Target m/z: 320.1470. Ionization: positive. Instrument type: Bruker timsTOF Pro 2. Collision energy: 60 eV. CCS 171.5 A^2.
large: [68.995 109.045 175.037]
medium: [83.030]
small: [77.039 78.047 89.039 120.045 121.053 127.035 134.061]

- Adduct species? [M+H]+
- Calc. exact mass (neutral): 319.1395
- Give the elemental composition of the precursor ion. C15H21F3NO3+
- Which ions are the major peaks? 175.037 C8H6F3O+; 127.035 C7H5F2+; 68.995 CF3+
- Annotation, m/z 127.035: C7H5F2+
- Which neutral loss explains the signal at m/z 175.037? C7H15NO2
- Proposed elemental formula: C15H20F3NO3
- How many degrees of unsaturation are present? 5
- Predicted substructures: alcohol; tertiary amine; benzene ring; trifluoromethyl
- Can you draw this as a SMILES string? CN(Cc1ccc(OC(F)(F)F)cc1)CC1(O)CCOCC1
